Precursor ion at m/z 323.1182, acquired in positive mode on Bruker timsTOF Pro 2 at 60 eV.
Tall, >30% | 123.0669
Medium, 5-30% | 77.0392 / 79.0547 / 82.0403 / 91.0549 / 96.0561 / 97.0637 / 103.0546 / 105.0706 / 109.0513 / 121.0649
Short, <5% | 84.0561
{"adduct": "[M+H]+", "candidate_formulas": "C11H19FN4O4S (-0.6 ppm), C10H21ClF2N2O5 (+0.7 ppm), C14H18N4O3S (+3.0 ppm), C8H21Cl2FN6O2 (+6.9 ppm), C14H15FN4O4 (+9.9 ppm); 60 CHNOPSFCl formulas within 10 ppm", "formula": "C14H18N4O3S", "smiles": "COc1ccc(S(=O)(=O)N2CCCn3ncnc32)c(C)c1C"}
